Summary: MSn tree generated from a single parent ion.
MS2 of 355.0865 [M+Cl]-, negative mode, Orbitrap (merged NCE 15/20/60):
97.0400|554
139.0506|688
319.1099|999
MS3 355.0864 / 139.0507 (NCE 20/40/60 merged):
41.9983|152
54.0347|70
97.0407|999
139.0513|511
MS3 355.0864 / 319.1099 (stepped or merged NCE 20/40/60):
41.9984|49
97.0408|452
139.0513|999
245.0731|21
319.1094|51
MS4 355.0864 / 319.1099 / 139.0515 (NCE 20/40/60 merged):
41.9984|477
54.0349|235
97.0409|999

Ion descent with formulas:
C16H17ClFN2O4-, minus C10H10ClFO2 gives C6H7N2O2-
C16H17ClFN2O4-, minus ClH gives C16H16FN2O4-, minus C10H9FO2 gives C6H7N2O2-
So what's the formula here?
C16H17FN2O4
Chemotaxonomic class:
Benzene and substituted derivatives / Halobenzenes
Top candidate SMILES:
COC(=O)C1C(c2cccc(F)c2)c2c([nH][nH]c2=O)CC1(C)O
